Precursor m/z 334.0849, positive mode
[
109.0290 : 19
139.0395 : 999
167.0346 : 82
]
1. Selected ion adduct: [M+H]+
2. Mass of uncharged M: 333.0768
3. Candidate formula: C17H16ClNO4
4. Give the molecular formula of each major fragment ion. 167.0346 C8H7O4+; 139.0395 C7H7O3+
5. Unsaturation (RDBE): 10
6. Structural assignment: Cc1occc(=O)c1OCC(=O)N1CC(c2cccc(Cl)c2)C1
7. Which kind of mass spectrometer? Bruker timsTOF Pro 2
8. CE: 40 eV
9. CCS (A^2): 180.2
